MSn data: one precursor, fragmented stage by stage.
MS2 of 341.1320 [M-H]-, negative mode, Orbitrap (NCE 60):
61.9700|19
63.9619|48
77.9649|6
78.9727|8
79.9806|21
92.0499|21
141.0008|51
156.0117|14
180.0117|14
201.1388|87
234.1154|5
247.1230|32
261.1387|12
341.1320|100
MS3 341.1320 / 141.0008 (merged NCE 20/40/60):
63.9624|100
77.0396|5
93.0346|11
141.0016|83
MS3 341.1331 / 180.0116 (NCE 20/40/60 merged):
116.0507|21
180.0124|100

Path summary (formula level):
C19H21N2O2S-, minus C13H16N2 gives C6H5O2S-
FORMULA	C19H22N2O2S
SMILES	CC(C)c1cccc(C(C)C)c1NC1=NS(=O)(=O)c2ccccc21
